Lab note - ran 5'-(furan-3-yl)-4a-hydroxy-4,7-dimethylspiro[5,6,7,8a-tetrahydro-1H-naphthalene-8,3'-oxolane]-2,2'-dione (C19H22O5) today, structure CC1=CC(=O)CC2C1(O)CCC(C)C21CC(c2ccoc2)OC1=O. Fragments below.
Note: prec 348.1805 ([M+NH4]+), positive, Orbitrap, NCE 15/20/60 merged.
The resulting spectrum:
large (above 30% of base peak)	121.065 [C8H9O+], 217.123 [C14H17O2+], 313.144 [C19H21O4+], 331.154 [C19H23O5+]
medium (5-30%)	81.033 [C5H5O+], 105.070 [C8H9+], 133.065 [C9H9O+], 179.071 [C10H11O3+], 184.088 [C13H12O+], 199.112 [C14H15O+], 245.118 [C15H17O3+], 267.138 [C18H19O2+], 285.149 [C18H21O3+]
small (below 5%)	91.054 [C7H7+], 173.096 [C12H13O+]
